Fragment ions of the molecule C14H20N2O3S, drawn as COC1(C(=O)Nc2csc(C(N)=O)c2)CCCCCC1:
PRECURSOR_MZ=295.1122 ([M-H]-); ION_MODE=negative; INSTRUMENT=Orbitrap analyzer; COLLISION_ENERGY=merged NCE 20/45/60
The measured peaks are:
dominant, over 30%	295.1123
intermediate, 5 to 30%	41.9981 56.9799 141.0123 220.0796 263.0856
minor, up to 5%	186.0918 192.0845 252.1060
